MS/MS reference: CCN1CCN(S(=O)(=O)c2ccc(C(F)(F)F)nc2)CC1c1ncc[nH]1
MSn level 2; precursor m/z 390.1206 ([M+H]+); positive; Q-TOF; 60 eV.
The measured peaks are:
strong (>30%): 69.045 83.060 96.068 111.092
medium (5-30%): 82.052 95.060 97.076
weak (<5%): 68.050 70.065 81.045 82.065 110.084
